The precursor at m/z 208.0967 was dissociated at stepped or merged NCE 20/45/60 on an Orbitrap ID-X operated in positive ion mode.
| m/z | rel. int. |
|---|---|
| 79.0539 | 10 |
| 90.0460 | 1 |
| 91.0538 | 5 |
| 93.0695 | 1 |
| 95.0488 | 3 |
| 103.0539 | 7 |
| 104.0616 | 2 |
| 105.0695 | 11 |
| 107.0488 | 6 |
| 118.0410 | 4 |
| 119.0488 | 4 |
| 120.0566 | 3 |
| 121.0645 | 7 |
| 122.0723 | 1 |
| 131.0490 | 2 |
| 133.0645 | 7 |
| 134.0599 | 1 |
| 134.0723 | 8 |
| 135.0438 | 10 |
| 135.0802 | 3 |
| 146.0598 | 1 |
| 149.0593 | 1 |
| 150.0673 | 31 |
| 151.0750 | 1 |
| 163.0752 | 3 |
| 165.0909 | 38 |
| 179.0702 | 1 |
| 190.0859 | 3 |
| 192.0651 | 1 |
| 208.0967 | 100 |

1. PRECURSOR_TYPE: [M+H]+
2. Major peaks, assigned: 165.0909 C10H13O2+, 150.0673 C9H10O2+, 135.0438 C8H7O2+, 134.0723 C9H10O+, 133.0645 C9H9O+, 105.0695 C8H9+, 103.0539 C8H7+, 79.0539 C6H7+
3. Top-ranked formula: C11H13NO3
4. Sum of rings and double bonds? 6
5. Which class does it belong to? Organoheterocyclic compounds / Isoquinolines and derivatives
6. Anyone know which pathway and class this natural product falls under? Alkaloids / Pseudoalkaloids
7. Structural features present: lactam; methoxy; benzene ring
8. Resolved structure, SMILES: COc1cc2c(cc1OC)C(=O)NCC2
9. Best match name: Corydaldine
